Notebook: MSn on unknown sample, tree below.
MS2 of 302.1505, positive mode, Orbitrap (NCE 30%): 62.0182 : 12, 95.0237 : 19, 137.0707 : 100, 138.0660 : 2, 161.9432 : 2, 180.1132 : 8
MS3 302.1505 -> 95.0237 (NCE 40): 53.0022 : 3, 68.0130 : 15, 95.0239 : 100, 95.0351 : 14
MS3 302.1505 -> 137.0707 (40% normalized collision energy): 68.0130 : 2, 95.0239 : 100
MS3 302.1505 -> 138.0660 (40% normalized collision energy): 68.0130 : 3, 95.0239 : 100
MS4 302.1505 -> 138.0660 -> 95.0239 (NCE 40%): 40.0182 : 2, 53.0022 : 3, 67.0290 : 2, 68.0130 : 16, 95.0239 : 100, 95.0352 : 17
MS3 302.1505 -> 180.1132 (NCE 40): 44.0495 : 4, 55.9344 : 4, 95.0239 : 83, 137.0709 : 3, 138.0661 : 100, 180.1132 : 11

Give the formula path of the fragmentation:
C16H20N3O3+ -(C12H17NO2)-> C4H3N2O+
C16H20N3O3+ -(C9H11NO2)-> C7H9N2O+
C16H20N3O3+ -(C10H12O2)-> C6H8N3O+ -(C2H5N)-> C4H3N2O+
C16H20N3O3+ -(C7H6O2)-> C9H14N3O+
Fragmented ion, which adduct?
[M+H]+
What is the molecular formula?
C16H19N3O3
SMILES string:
c1nn(C(C)C)cc1C(=O)N1CCOc2cc(O)ccc2C1
